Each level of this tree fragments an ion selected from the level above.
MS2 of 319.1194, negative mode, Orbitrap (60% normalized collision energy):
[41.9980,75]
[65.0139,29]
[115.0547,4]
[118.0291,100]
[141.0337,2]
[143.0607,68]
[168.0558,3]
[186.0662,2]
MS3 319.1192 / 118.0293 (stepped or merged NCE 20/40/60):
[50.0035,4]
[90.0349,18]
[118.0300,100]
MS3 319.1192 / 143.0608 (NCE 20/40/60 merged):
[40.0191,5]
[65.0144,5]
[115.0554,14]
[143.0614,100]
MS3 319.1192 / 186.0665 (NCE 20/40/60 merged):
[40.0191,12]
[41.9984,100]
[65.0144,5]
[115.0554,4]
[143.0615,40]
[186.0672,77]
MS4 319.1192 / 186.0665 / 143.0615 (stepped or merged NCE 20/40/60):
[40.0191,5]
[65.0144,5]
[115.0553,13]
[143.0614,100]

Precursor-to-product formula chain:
C18H15N4O2-, minus C11H11N3O gives C7H4NO-
C18H15N4O2-, minus C9H8N2O2 gives C9H7N2-
C18H15N4O2-, minus C8H7NO gives C10H8N3O-, minus CHNO gives C9H7N2-
adduct: [M-H]-
formula: C18H16N4O2
smiles: COc1ccc(C=NNC(=O)c2cc(-c3ccccc3)n[nH]2)cc1
